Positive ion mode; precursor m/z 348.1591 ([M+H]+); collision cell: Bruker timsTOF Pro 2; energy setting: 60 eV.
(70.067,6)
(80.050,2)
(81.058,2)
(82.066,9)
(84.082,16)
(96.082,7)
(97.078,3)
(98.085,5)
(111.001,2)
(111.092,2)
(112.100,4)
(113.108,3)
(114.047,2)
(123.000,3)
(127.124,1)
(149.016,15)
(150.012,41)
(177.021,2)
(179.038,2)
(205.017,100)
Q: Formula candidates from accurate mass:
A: C17H22ClN5O (+1.5 ppm), C9H20F3N7O4 (-3.1 ppm), C18H17N7O (+6.8 ppm), C12H24F3N3O3S (+8.0 ppm), C17H27ClFNOS (+9.3 ppm); 59 CHNOPSFCl formulas within 10 ppm
Q: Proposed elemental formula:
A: C17H22ClN5O
Q: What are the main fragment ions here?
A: 205.017 C10H6ClN2O+; 112.100 C6H12N2+; 98.085 C5H10N2+; 97.078 C5H9N2+; 96.082 C6H10N+; 84.082 C5H10N+; 82.066 C5H8N+; 70.067 C4H8N+
Q: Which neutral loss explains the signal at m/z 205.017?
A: C7H17N3
Q: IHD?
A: 9
Q: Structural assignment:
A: CN1CCN(C)C(CNC(=O)c2cc(-c3ccccc3Cl)[nH]n2)C1
Q: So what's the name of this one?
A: 5-(2-chlorophenyl)-N-[(1,4-dimethylpiperazin-2-yl)methyl]-1H-pyrazole-3-carboxamide
